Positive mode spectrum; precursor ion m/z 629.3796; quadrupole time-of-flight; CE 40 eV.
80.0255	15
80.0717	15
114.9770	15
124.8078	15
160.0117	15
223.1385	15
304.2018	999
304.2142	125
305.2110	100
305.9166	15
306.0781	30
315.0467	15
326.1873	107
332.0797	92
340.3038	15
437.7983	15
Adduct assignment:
[2M+Na]+
Calculate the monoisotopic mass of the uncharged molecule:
303.1947
Elemental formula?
C17H25N3O2
What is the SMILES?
O=C1CC(c2noc(CCC3CCC3)n2)CN1CC1CCC1
